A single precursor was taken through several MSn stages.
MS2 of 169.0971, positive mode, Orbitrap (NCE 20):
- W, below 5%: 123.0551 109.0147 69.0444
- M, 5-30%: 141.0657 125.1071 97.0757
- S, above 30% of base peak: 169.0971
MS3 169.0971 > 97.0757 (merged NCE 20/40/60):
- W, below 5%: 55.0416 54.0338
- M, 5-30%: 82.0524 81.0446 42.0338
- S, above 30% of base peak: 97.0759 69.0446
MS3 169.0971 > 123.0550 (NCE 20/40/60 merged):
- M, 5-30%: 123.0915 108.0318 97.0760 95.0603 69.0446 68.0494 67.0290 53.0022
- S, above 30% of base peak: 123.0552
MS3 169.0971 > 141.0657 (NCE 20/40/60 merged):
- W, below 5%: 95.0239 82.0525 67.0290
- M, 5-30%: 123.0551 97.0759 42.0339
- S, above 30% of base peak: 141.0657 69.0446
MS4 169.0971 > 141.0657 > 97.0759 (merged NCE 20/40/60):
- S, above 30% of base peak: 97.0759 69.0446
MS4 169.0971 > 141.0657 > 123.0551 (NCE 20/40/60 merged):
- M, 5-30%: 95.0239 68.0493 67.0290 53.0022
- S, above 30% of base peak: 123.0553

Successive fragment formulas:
C8H13N2O2+ -(C3H4O2)-> C5H9N2+
C8H13N2O2+ -(C2H6O)-> C6H7N2O+
C8H13N2O2+ -(C2H4)-> C6H9N2O2+ -(CO2)-> C5H9N2+
C8H13N2O2+ -(C2H4)-> C6H9N2O2+ -(H2O)-> C6H7N2O+
ADDUCT: [M+H]+
FORMULA: C8H12N2O2
SMILES: CCc1c(C(=O)O)cnn1CC
NAME: 1,5-diethyl-1H-pyrazole-4-carboxylic acid
